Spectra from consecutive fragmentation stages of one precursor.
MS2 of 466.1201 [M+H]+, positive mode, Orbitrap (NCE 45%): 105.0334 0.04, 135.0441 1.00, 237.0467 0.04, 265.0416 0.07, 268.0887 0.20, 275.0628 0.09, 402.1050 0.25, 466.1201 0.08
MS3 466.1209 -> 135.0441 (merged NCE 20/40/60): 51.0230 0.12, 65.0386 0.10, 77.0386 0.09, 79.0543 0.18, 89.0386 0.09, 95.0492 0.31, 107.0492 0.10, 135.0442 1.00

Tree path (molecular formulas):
C29H21ClNO3+ -(C21H14ClNO)-> C8H7O2+
formula: C29H20ClNO3
smiles: c1cc(C(=C2C(=O)N(Cc3cccc(C(=O)O)c3)c3ccccc32)c2ccccc2)ccc1Cl
